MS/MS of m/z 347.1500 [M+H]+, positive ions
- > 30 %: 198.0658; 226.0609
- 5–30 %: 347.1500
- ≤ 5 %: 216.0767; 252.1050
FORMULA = C20H18N4O2
FRAGMENTS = 226.0609 C12H8N3O2+; 198.0658 C11H8N3O+
SMILES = O=C(Cn1c(-c2nnco2)cc2ccccc21)NCCc1ccccc1
INSTRUMENT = Orbitrap ID-X
COLLISION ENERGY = 20% (normalized)
